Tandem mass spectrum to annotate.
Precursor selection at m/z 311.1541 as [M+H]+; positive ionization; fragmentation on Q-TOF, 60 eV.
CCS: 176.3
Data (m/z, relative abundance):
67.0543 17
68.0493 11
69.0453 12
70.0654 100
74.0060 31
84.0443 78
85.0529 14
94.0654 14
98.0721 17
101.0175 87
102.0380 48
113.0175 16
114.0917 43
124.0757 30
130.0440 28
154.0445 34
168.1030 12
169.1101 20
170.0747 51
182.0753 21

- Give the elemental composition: C14H22N4O2S
- Which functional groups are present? lactam, aniline nitrogen
- Top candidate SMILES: CC(C)c1nsc(NC2CCN(C3CCOCC3)C2=O)n1
